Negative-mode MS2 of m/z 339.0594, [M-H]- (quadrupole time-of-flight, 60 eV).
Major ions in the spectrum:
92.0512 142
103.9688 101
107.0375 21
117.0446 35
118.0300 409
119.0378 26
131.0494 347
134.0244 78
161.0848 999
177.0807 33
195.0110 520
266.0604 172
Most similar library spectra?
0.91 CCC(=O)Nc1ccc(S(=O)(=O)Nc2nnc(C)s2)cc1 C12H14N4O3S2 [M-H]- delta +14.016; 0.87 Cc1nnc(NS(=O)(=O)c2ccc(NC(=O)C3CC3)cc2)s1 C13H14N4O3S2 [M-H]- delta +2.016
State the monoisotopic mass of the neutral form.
340.0664
Deduce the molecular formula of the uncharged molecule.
C13H16N4O3S2
Which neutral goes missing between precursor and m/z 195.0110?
C4H8N4S
Deduced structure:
N(C(=O)C(C)C)c1ccc(S(=O)(=O)Nc2nnc(C)s2)cc1
